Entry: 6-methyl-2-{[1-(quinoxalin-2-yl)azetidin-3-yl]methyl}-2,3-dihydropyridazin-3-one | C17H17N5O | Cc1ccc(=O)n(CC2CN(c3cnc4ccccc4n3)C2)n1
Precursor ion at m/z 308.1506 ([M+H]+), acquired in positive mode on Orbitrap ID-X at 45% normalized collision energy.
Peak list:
158.071; 100 [C9H8N3+] / 198.102; 99 [C12H12N3+] / 163.087; 61 [C9H11N2O+] / 69.033; 23 / 151.087; 21 [C8H11N2O+] / 135.092; 14 [C8H11N2+] / 308.150; 13 [C17H18N5O+] / 147.055; 12 [C8H7N2O+] / 111.055; 8 [C5H7N2O+] / 123.055; 8 [C6H7N2O+] / 183.079; 6 [C11H9N3+] / 131.060; 5 [C8H7N2+] / 171.092; 4 / 129.045; 3 [C8H5N2+] / 68.049; 3 [C4H6N+] / 146.060; 3 [C9H8NO+]
